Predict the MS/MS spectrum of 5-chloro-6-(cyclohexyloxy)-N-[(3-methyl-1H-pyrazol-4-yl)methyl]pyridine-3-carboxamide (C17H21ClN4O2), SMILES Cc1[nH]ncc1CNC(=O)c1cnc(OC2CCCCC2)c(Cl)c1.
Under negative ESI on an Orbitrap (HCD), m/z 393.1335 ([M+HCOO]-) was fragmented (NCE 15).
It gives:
strong (> 30 %): 44.9977 / 347.1248
medium (5–30 %): 253.0740
